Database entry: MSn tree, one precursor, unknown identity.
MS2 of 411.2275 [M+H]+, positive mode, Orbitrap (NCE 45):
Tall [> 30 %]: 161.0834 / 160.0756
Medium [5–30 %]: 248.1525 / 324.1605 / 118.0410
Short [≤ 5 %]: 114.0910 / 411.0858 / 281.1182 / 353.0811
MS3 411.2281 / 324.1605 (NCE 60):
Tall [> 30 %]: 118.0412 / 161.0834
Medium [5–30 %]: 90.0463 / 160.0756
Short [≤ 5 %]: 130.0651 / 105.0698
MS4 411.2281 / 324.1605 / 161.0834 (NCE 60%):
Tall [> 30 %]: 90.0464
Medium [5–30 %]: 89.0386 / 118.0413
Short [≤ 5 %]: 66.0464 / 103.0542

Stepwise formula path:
C24H31N2O4+, minus C4H9NO gives C20H22NO3+, minus C10H11O2 gives C10H11NO+
What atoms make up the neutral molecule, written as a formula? C24H30N2O4
SMILES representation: C(CN1CCOCC1)NC(=O)c1ccc(COc2cccc3c2OC(C)(C)C3)cc1
